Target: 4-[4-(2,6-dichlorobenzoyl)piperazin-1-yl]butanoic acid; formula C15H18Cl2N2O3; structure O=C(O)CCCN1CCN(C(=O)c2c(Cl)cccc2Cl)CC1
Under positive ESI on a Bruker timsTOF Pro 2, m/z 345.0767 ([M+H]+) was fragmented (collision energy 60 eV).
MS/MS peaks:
strong (>30%): 172.9576 [C7H3Cl2O+] 144.9614 [C6H3Cl2+]
medium (5-30%): 108.9849 [C6H2Cl+]
